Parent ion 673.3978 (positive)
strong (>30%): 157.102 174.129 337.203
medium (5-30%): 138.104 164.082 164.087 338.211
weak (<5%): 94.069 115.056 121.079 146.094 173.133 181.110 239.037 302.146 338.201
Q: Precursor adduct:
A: [2M+H]+
Q: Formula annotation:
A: C20H24N4O
Q: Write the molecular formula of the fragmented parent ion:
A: C40H49N8O2+
Q: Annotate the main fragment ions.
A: 337.203 C20H25N4O+; 174.129 C12H16N+; 164.082 C8H10N3O+; 157.102 C12H13+; 138.104 C7H12N3+
Q: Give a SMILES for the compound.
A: O=C(NCC1CC12CCc1ccccc12)NC1CCc2[nH]ncc2C1
Q: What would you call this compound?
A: 3-({2',3'-dihydrospiro[cyclopropane-1,1'-inden]-3-yl}methyl)-1-(4,5,6,7-tetrahydro-1H-indazol-5-yl)urea
Q: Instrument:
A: Bruker timsTOF Pro 2
Q: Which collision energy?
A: 40 eV
Q: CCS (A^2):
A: 259.0
